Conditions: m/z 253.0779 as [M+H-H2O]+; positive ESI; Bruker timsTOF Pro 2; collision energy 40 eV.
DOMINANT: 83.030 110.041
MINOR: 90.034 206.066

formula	C15H11FN2O2
precursor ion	C15H10FN2O+
fragments	110.041 C6H5FN+
smiles	n1cccc(F)c1CNC(=O)c1coc2ccccc12
